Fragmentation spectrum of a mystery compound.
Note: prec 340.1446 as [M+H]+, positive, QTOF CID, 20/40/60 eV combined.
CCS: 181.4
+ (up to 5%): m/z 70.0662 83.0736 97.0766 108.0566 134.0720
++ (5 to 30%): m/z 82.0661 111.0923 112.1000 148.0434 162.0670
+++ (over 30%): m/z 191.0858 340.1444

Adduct [M+H]+ -> M = 340.1446 - 1.0073 = 339.1373 Da
Of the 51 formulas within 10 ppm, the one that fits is C14H21N5O3S (+2.4 ppm, RDBE 7).
With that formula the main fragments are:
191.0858 C7H15N2O2S+, loss of C7H7N3O
162.0670 C8H8N3O+, loss of C6H14N2O2S
148.0434 C5H10NO2S+, loss of C9H12N4O
112.1000 C6H12N2+, loss of C8H10N3O3S
111.0923 C6H11N2+, loss of C8H11N3O3S
Fragment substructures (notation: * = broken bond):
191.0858 *CN1CCCN(S(C)(=O)=O)CC1
162.0670 *Cc1cc(-c2cnn(C)c2)no1
112.1000 *CN1CCCN(*)CC1
111.0923 *CN1CCCN(*)CC1
Taken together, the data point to 1-methanesulfonyl-4-{[3-(1-methyl-1H-pyrazol-4-yl)-1,2-oxazol-5-yl]methyl}-1,4-diazepane (C14H21N5O3S; Cn1cc(-c2cc(CN3CCCN(S(C)(=O)=O)CC3)on2)cn1).
